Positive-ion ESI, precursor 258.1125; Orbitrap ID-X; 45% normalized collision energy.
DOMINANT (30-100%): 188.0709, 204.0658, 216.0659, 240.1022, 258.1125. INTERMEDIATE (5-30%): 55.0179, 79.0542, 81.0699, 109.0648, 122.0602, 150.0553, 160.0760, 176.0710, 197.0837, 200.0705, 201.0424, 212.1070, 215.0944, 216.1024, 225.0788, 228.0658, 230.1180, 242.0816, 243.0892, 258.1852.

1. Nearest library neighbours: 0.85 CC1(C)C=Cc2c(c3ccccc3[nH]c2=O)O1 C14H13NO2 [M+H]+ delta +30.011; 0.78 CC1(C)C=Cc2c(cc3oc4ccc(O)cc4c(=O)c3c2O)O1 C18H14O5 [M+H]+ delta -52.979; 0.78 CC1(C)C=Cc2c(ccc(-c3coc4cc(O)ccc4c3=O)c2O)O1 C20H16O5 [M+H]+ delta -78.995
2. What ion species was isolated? [M+H]+
3. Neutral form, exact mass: 257.1052
4. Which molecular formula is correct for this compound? C15H15NO3
5. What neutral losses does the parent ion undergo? CH3 (a methyl radical) to 243.0892; H2O (water) to 240.1022
6. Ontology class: Quinolones and derivatives
7. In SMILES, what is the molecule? COc1ccc2[nH]c(=O)c3c(c2c1)OC(C)(C)C=C3
8. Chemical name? Haplamine
9. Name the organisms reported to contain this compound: Haplophyllum acutifolium, Haplophyllum villosum, Haplophyllum bucharicum
